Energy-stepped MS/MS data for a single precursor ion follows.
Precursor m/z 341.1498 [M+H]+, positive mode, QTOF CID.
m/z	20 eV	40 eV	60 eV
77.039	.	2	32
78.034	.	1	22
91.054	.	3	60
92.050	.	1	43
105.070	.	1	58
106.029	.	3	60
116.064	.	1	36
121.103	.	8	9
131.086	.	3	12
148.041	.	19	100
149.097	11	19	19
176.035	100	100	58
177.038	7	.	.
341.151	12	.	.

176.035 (C9H6NO3+) is most intense at low collision energy but is overtaken by 148.041 (C8H6NO2+) at high collision energy.
{"fragments": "176.035 C9H6NO3+; 149.097 C10H13O+; 148.041 C8H6NO2+; 131.086 C10H11+; 116.064 C9H8+; 106.029 C6H4NO+; 105.070 C8H9+; 92.050 C6H6N+", "formula": "C19H20N2O4", "smiles": "Cc1cc(CCNC(=O)c2ccc3c(c2)OCC(=O)N3)cc(C)c1O"}
